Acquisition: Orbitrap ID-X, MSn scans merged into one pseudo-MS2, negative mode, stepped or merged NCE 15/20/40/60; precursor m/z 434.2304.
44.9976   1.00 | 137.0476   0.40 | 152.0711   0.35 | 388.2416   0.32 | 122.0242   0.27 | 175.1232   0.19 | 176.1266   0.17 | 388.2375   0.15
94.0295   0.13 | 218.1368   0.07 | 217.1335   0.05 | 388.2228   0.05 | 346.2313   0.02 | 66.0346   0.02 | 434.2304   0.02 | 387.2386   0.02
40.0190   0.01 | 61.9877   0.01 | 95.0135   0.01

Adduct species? [M+HCOO]-. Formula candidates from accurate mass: C16H34F3N3O2S (-0.5 ppm), C22H27N7 (-1.5 ppm), C21H31N3O4 (+1.9 ppm), C24H30F3N (-2.2 ppm), C19H36NO5P (-2.3 ppm); 22 CHNOPSFCl formulas within 5 ppm. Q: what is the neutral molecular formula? C21H31N3O4. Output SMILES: c1ccc(OC)c(OC)c1NC(=O)NC1CC2CCC(C1)N2C1CCOCC1.
